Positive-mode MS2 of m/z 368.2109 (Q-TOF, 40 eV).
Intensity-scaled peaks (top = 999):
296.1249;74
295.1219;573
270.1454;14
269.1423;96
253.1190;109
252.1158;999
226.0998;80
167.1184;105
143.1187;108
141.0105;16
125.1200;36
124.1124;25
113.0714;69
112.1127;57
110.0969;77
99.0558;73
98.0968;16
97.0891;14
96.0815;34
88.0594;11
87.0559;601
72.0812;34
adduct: [M+H]+
formula: C19H30ClN3O2
smiles: CC(C)(C)NC(=O)NCCN1CCCC(COc2ccccc2Cl)C1
